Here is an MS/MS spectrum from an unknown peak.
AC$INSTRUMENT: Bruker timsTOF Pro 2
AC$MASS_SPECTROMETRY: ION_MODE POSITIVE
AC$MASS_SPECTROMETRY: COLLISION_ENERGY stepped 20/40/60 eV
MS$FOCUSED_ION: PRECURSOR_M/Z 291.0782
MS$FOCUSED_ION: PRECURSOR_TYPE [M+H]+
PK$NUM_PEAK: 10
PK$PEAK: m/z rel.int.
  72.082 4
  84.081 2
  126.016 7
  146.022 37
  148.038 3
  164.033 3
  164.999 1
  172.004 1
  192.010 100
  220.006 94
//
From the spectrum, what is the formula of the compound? C12H13F3N2OS
Q: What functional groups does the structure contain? amide; thioether; pyridine; pyrrolidine; trifluoromethyl
In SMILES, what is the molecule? O=C(CSc1ccc(C(F)(F)F)cn1)N1CCCC1
Compound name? 1-(pyrrolidin-1-yl)-2-{[5-(trifluoromethyl)pyridin-2-yl]sulfanyl}ethan-1-one
